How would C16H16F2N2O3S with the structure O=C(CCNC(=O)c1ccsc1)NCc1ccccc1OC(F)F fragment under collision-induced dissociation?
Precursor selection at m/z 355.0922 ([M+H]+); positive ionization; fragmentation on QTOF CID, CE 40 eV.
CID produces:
109.0455 10
110.9907 100
112.9864 4
128.0165 2
134.0607 6
140.0174 11
157.0467 16
182.0276 5
